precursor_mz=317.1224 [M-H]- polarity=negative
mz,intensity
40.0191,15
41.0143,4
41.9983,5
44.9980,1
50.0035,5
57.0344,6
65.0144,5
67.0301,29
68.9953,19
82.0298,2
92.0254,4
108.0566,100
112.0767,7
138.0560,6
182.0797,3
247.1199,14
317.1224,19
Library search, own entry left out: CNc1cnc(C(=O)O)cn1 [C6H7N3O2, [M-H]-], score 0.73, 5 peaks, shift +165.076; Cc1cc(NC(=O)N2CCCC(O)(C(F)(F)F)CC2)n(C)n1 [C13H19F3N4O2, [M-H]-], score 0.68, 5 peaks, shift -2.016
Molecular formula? C13H17F3N4O2
Which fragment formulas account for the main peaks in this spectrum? 247.1199 C12H15N4O2-; 138.0560 C7H8NO2-; 112.0767 C6H10NO-; 108.0566 C5H6N3-; 68.9953 CF3-; 67.0301 C3H3N2-; 57.0344 C3H5O-; 40.0191 C2H2N-
Which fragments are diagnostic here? 41.9983 = cyanate
What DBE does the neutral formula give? 6
Structural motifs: alcohol; urea; pyrimidine; trifluoromethyl
Proposed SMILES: Cc1nccc(NC(=O)N2CCCC(O)(C(F)(F)F)CC2)n1
MS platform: Orbitrap ID-X, MSn scans merged into one pseudo-MS2
CE: merged NCE 20/30/40/60
